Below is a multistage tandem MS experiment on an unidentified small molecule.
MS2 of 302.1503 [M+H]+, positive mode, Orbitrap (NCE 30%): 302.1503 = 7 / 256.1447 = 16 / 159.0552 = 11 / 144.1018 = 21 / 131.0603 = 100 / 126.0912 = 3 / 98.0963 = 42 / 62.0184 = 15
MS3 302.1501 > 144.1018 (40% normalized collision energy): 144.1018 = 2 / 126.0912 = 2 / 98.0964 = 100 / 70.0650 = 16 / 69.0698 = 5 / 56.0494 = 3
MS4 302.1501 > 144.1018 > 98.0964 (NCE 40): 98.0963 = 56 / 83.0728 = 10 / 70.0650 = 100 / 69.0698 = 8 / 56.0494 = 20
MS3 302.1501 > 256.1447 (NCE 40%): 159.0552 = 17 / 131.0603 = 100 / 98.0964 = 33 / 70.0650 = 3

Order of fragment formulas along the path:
C16H20N3O3+ -(C9H6N2O)-> C7H14NO2+ -(CH2O2)-> C6H12N+
C16H20N3O3+ -(CH2O2)-> C15H18N3O+
- From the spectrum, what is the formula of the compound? C16H19N3O3
- Structure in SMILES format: CC1(C(=O)O)CCCN(C(=O)Cc2cnn3ccccc23)C1
